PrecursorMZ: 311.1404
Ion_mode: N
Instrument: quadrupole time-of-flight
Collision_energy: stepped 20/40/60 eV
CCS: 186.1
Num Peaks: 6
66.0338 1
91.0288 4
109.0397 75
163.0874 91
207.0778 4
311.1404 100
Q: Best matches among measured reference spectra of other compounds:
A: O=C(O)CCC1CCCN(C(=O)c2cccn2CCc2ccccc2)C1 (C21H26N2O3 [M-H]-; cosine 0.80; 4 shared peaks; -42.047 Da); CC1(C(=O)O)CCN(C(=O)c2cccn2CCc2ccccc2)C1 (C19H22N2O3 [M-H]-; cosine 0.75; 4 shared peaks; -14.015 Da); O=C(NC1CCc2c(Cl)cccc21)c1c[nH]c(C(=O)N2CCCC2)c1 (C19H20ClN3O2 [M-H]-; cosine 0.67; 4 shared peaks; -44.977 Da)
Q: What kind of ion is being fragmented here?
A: [M-H]-
Q: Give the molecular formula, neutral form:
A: C18H20N2O3
Q: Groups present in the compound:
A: carboxylic acid; amide; benzene ring; pyrrolidine
Q: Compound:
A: 1-[1-(2-phenylethyl)-1H-pyrrole-2-carbonyl]pyrrolidine-3-carboxylic acid
Q: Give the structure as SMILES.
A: c1ccccc1CCn1cccc1C(=O)N1CCC(C(=O)O)C1
